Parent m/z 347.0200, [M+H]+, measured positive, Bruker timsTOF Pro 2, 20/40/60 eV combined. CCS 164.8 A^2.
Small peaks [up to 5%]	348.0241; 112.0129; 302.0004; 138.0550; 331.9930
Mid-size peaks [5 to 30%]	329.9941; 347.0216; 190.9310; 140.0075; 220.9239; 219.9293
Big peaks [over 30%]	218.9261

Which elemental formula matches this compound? C13H13BrF2N2O2. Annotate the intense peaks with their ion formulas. 329.9941 C13H11BrF2NO2+, 218.9261 C7H2BrF2O+, 190.9310 C6H2BrF2+. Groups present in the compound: amide, benzene ring, pyrrolidine, aryl fluoride, aryl bromide. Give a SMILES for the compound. CC1CN(C(=O)c2c(F)cc(Br)cc2F)CC1C(N)=O. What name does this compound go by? (3S,4S)-1-(4-bromo-2,6-difluorobenzoyl)-4-methylpyrrolidine-3-carboxamide.
